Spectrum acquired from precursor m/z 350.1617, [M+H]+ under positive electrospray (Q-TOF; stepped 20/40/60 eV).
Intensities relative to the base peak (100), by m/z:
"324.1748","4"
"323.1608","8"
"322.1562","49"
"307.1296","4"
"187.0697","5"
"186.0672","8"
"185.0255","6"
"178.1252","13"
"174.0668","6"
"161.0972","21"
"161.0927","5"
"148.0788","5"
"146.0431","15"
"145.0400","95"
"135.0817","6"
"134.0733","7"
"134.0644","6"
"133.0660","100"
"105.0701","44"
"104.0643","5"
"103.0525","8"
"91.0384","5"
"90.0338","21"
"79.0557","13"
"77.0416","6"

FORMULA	C19H19N5O2
GROUPS	amide, benzene ring
SMILES	CCOc1ccc2c(c1)CN(C(=O)c1ccccc1-n1cnnn1)CC2
